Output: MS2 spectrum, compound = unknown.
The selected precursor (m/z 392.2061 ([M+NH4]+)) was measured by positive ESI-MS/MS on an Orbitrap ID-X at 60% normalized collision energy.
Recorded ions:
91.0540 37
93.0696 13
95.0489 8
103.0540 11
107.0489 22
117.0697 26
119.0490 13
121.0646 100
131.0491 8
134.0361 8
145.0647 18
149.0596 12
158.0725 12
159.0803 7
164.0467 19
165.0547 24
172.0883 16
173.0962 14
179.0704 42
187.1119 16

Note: [M+NH4]+ assumed; M = 392.2061 - 18.0338 = 374.1723 Da.
Got 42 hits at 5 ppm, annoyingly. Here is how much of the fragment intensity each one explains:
C15H27N4O5P +1.0 ppm, 85%
C21H26O6 -1.8 ppm, 100%
C22H27FO2S +1.9 ppm, 80%
C14H23FN6O5 +2.3 ppm, 85%
The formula C21H26O6 best accounts for the observed fragments, at -1.8 ppm and RDBE 9.
MS2 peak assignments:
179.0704 C10H11O3+, loss of C11H19NO3
172.0883 C12H12O+, loss of C9H18NO5
165.0547 C9H9O3+, loss of C12H21NO3
164.0467 C9H8O3+, loss of C12H22NO3
145.0647 C10H9O+, loss of C11H21NO5
121.0646 C8H9O+, loss of C13H21NO5
117.0697 C9H9+, loss of C12H21NO6
107.0489 C7H7O+, loss of C14H23NO5; hydroxybenzyl
91.0540 C7H7+, loss of C14H23NO6; benzyl/tropylium
Possible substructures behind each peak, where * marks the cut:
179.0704 *CCc1cc(OC)c2c(c1)OCO2
165.0547 *Cc1cc(OC)c2c(c1)OCO2
164.0467 *Cc1cc(OC)c2c(c1)OCO2
91.0540 *Cc1ccc(*)cc1
ID: COc1cc(CCc2ccc(OCC(O)C(C)(C)O)cc2)cc2c1OCO2  FORMULA: C21H26O6
Based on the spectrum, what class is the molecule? Stilbenes
